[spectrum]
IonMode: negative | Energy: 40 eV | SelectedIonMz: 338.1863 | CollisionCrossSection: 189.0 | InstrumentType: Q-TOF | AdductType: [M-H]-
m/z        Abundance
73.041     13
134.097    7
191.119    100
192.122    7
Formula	C20H25N3O2
Rdbe	10
Smiles	Cc1ccc(CNC(=O)NCC(=O)NCCCc2ccccc2)cc1
